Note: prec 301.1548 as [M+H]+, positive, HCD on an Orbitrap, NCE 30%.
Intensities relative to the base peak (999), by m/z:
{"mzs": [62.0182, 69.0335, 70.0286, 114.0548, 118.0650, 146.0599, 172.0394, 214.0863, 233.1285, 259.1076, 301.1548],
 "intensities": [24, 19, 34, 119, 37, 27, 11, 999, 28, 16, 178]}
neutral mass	300.1474
precursor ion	C17H21N2O3+
neutral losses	C4H9NO (morpholine) to 214.0863
formula	C17H20N2O3
smiles	O=C(c1cccc2c1CCN2C(=O)C1CC1)N1CCOCC1
